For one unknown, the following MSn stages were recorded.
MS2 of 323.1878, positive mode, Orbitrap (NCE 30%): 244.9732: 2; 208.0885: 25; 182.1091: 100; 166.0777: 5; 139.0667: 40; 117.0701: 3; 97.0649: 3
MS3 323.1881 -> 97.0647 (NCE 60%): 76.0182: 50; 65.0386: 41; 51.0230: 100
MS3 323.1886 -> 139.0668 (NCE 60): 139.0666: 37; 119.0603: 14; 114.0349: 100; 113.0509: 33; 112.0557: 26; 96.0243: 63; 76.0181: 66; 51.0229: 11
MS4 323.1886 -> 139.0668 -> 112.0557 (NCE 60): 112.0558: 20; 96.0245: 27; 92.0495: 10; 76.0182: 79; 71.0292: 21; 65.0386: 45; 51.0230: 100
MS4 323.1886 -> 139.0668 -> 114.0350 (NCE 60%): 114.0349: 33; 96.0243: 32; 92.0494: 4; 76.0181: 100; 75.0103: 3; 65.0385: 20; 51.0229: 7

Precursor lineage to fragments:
C16H24FN4O2+ -(C10H15FN4O)-> C6H9O+
C16H24FN4O2+ -(C9H16N2O2)-> C7H8FN2+ -(CHN)-> C6H7FN+
Adduct	[M+H]+
Formula	C16H23FN4O2
Smiles	c1(N2CCN(C(=O)NCC3(C)CCOC3)CC2)ncccc1F
